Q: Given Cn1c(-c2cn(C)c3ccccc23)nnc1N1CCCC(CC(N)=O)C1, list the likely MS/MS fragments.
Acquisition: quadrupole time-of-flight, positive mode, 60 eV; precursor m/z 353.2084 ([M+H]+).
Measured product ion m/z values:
peak_mz = 156.0686 240.1248 226.1094 145.0764 280.1562 131.0735 266.1402 155.0610 228.1249 186.1028 144.0812
int = 100 31 26 20 15 13 11 10 10 9 9
Ion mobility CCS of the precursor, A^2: 187.5
